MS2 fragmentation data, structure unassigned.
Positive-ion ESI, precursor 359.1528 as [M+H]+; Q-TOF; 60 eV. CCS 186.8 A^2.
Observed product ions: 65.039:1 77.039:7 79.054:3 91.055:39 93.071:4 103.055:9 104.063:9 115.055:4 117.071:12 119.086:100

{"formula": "C20H23ClN2O2", "smiles": "Cc1cccc(C)c1CN1CC2CN(C(=O)c3ccc(Cl)o3)CC2C1"}
